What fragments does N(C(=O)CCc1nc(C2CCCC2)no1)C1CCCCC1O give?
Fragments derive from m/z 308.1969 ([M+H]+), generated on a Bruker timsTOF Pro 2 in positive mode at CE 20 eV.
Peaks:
strong (>30%): 290.187 [C16H24N3O2+] 308.198 [C16H26N3O3+] 165.067 [C8H9N2O2+] 193.099 [C10H13N2O2+]
medium (5-30%): 98.098 [C6H12N+] 192.114 [C10H14N3O+] 125.036 [C5H5N2O2+] 210.125 [C10H16N3O2+]
CCS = 179.1
